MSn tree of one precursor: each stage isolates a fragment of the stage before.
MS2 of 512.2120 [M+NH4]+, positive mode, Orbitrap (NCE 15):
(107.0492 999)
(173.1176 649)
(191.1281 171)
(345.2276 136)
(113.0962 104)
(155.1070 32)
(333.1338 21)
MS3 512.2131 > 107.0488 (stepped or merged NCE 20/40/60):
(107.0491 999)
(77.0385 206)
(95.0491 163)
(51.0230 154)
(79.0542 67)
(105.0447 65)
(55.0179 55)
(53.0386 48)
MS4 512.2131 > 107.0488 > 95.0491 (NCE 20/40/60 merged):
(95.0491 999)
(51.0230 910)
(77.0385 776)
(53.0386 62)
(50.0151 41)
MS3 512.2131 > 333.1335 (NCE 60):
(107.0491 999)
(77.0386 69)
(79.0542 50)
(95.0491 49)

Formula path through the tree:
C24H34NO11+ -(C17H27NO10)-> C7H7O+ -(C)-> C6H7O+
C24H34NO11+ -(C6H13NO5)-> C18H21O6+
What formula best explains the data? C24H30O11. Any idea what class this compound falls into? Carbohydrates and carbohydrate conjugates. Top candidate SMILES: CC(O)C(O)(Cc1ccc(O)cc1)C(=O)OCc1ccc(OC2OC(CO)C(O)C(O)C2O)cc1. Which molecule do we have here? challenge-204.
